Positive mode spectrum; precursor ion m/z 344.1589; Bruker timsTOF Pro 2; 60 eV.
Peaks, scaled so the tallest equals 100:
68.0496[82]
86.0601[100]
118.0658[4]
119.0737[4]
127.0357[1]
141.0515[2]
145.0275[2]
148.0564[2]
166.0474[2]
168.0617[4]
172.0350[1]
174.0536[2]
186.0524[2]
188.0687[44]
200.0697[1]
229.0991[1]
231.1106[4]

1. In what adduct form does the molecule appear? [M+H]+
2. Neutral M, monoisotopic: 343.1508
3. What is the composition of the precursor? C16H21F3N3O2+
4. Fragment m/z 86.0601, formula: C4H8NO+
5. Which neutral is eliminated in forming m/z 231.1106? C5H7NO2
6. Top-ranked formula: C16H20F3N3O2
7. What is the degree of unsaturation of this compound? 7
8. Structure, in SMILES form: O=C(C1CC(O)CN1)N1CCN(c2cccc(C(F)(F)F)c2)CC1
